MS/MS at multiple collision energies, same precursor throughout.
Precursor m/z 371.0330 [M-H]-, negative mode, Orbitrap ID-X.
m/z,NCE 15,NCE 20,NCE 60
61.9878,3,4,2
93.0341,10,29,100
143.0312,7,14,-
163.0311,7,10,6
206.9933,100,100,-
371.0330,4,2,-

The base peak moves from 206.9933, C7H5F2O3S-, at the lowest energy to 93.0341, C6H5O-, at the highest.
1. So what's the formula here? C15H11F3N2O4S
2. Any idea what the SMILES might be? O=C1CN(S(=O)(=O)c2ccccc2OC(F)F)c2cccc(F)c2N1
